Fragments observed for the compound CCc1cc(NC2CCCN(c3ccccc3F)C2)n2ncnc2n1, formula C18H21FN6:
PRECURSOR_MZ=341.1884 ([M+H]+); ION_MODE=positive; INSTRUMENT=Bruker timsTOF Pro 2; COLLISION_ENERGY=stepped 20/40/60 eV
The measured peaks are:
(178.1037,100%)
(341.1891,43%)
(122.0406,17%)
(150.0720,11%)
(136.0561,7%)
(124.0561,4%)
(176.0877,3%)
(95.0296,3%)
(148.0563,2%)
Collision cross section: 182.8
